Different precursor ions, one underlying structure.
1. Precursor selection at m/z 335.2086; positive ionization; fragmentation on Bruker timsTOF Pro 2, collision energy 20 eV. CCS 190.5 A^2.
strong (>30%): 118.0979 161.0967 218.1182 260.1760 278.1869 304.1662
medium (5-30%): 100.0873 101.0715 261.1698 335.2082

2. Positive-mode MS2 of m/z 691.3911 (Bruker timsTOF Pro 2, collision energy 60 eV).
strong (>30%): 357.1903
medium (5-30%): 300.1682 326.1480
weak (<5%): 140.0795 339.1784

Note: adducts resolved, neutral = 334.2013 from 335.2086 as [M+H]+; 334.2009 from 691.3911 as [2M+Na]+.
FORMULA: C17H26N4O3
FRAGMENTS: from the [M+H]+ precursor, 278.1869 C15H24N3O2+, 260.1760 C15H22N3O+, 218.1182 C13H16NO2+, 161.0967 C11H13O+, 118.0979 C4H12N3O+
SMILES: CNC(=O)NCCNC(=O)CNC(=O)c1ccc(C(C)(C)C)cc1
NAME: 2-[(4-tert-butylphenyl)formamido]-N-{2-[(methylcarbamoyl)amino]ethyl}acetamide
